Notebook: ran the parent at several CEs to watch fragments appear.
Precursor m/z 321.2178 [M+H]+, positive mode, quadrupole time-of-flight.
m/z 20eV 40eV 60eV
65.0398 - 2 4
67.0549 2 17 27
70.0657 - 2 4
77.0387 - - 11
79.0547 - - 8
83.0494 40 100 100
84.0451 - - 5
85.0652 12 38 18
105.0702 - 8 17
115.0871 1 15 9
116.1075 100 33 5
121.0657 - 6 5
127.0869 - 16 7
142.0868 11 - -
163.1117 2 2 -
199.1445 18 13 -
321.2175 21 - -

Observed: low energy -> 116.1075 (C6H14NO+) base peak; high energy -> 83.0494 (C5H7O+) base peak.
1. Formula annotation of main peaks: 199.1445 C10H19N2O2+, 142.0868 C7H12NO2+, 127.0869 C6H11N2O+, 116.1075 C6H14NO+, 115.0871 C5H11N2O+, 105.0702 C8H9+, 85.0652 C5H9O+, 83.0494 C5H7O+
2. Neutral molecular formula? C18H28N2O3
3. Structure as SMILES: C1COCCC1N(C)C(=O)NC(C)COc1c(C)cccc1C
4. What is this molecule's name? 3-[1-(2,6-dimethylphenoxy)propan-2-yl]-1-methyl-1-(oxan-4-yl)urea
